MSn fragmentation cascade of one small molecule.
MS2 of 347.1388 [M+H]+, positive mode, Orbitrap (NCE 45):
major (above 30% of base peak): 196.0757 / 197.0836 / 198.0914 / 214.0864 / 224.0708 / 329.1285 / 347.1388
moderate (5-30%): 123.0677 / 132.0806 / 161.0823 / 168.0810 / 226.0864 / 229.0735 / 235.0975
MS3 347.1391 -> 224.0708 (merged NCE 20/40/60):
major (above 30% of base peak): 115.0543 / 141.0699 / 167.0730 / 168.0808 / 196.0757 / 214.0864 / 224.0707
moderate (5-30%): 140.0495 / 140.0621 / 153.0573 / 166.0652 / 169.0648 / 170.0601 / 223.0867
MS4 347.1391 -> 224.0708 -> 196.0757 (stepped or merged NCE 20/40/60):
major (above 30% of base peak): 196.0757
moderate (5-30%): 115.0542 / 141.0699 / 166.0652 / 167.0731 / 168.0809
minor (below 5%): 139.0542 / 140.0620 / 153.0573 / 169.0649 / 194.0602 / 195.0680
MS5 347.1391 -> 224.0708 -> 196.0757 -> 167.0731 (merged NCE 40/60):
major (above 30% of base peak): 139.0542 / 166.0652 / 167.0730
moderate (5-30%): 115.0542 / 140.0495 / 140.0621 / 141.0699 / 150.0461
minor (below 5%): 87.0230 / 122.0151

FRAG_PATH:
C21H19N2O3+ -(C7H9NO)-> C14H10NO2+ -(CO)-> C13H10NO+ -(CHO)-> C12H9N+
FORMULA	C21H18N2O3
SMILES	C1COc2ccc(-c3cncc(C(=O)Nc4c(C)cccc4O)c3)cc21
